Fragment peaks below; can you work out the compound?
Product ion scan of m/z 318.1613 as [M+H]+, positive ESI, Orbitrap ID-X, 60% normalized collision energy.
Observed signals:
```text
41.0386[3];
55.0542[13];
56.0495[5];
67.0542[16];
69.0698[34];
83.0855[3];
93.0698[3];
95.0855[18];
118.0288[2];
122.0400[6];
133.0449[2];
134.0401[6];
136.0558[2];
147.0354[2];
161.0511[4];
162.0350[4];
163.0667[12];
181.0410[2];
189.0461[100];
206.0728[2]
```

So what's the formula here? C17H20FN3O2. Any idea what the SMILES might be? C(=O)(NC1CCOC(C)(C)C1)c1cnn(-c2ccccc2F)c1.
